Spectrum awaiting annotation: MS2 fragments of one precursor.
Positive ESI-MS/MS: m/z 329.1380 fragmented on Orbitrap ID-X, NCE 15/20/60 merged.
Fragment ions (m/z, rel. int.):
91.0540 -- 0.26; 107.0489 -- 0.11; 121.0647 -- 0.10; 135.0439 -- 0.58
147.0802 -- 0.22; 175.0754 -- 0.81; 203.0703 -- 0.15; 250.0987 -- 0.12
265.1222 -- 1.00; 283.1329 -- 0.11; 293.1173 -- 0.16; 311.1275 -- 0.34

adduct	[M+H]+
formula	C19H20O5
smiles	COc1ccccc1C(=O)C(CCC(=O)O)c1ccccc1OC
